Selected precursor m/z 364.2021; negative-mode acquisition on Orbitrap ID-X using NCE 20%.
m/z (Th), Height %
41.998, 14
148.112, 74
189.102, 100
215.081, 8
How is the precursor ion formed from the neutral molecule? [M-H]-
What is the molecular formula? C22H27N3O2
Major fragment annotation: 215.081 C12H11N2O2-; 189.102 C11H13N2O-; 148.112 C10H14N-; 41.998 CNO-
Substructures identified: lactam, urea, benzene ring
Output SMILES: CC(C)(C)c1ccc(NC(=O)NCC2CC(=O)N(c3ccccc3)C2)cc1
